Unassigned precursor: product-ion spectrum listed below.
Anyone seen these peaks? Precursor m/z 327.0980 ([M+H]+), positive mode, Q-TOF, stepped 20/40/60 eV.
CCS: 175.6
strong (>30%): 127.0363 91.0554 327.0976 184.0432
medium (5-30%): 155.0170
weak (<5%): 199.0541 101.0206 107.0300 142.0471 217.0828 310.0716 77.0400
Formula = C15H16F2N2O2S
Smiles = O=S(=O)(NC)c1cccc(CNCc2c(F)cccc2F)c1
Name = 3-({[(2,6-difluorophenyl)methyl]amino}methyl)-N-methylbenzene-1-sulfonamide
